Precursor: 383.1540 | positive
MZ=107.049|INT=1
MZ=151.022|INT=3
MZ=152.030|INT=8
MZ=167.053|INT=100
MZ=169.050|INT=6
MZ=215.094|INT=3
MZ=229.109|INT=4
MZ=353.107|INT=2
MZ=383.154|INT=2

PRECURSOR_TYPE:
[M+H]+
Q: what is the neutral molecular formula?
C20H22N4O2S
Suggested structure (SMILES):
COc1cc(CN(C)c2ccc(-c3nc(C)cc(=O)[nH]3)cn2)ccc1SC
Instrument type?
Bruker timsTOF Pro 2
Collision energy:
40 eV
CCS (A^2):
197.3
